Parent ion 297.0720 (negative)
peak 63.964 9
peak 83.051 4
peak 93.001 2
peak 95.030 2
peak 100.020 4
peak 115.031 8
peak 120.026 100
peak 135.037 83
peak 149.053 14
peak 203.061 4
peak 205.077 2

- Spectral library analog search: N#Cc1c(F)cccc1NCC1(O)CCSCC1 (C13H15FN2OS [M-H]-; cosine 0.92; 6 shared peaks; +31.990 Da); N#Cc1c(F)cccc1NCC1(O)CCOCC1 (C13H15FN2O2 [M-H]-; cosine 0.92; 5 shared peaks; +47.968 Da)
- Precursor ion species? [M-H]-
- Proposed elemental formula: C13H15FN2O3S
- From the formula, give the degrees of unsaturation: 7
- Predicted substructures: sulfone; alcohol; aniline nitrogen; nitrile; benzene ring; aryl fluoride
- Structure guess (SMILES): Fc1cccc(NCC2(O)CCS(=O)(=O)CC2)c1C#N
- What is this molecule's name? 2-fluoro-6-{[(4-hydroxy-1,1-dioxo-1lambda6-thian-4-yl)methyl]amino}benzonitrile
- Instrument: Bruker timsTOF Pro 2
- Collision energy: 40 eV
- Collision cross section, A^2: 164.6
